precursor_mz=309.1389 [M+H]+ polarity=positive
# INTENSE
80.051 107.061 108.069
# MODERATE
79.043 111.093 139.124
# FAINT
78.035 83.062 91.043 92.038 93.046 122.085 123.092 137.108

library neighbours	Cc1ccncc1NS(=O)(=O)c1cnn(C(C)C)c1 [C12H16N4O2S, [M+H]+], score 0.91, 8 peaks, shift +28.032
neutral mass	308.1307
formula	C14H20N4O2S
fragments	111.093 C6H11N2+, 108.069 C6H8N2+, 107.061 C6H7N2+, 80.051 C5H6N+, 79.043 C5H5N+
smiles	CCc1nn(C)c(CC)c1S(=O)(=O)Nc1cnccc1C
name	3,5-diethyl-1-methyl-N-(4-methylpyridin-3-yl)-1H-pyrazole-4-sulfonamide
instrument	Bruker timsTOF Pro 2
collision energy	60 eV
ccs	173.9
